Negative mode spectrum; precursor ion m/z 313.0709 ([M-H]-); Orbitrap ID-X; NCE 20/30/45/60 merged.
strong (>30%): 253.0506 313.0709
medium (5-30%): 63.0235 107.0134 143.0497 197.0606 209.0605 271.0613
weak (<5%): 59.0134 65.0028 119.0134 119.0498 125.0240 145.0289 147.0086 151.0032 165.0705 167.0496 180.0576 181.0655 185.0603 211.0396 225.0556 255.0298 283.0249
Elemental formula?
C17H14O6
Likely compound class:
Phenylpropanoids and polyketides > Flavonoids
Natural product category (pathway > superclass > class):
Shikimates and Phenylpropanoids; Flavonoids
Which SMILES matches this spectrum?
CC(=O)OC1C(=O)c2c(O)cc(O)cc2OC1c1ccccc1
List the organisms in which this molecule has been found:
Populus yunnanensis, Populus tristis, Populus trichocarpa, among others
